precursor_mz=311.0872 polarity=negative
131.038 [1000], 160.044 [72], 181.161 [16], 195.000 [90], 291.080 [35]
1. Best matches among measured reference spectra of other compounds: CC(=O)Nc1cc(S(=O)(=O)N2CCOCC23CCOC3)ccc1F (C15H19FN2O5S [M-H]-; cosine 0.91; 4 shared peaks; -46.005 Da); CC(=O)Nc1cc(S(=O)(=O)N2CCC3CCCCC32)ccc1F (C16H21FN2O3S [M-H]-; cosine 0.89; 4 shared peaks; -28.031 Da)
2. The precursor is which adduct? [M-H]-
3. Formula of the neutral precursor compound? C14H17FN2O3S
4. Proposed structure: CC(=O)Nc1cc(S(=O)(=O)N2CCCC3CC32)ccc1F
5. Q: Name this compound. N-(5-{2-azabicyclo[4.1.0]heptane-2-sulfonyl}-2-fluorophenyl)acetamide
6. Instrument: Bruker timsTOF Pro 2
7. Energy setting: 40 eV
8. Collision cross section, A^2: 176.2
